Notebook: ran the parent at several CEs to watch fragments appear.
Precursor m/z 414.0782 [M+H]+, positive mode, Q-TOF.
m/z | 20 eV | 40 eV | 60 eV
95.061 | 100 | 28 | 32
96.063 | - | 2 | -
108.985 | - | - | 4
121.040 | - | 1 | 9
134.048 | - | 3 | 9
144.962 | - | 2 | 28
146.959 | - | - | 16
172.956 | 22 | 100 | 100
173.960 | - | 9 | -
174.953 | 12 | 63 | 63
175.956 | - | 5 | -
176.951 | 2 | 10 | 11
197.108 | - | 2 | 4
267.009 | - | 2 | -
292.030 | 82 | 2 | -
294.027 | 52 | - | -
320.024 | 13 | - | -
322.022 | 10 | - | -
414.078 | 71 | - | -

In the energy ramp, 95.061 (C5H7N2+) starts as the base peak and 172.956 (C7H3Cl2O+) ends as it.
Formula: C21H17Cl2N3O2
Smiles: c1ncccc1NC(=O)C(Cc1ccccc1)NC(=O)c1ccc(Cl)cc1Cl
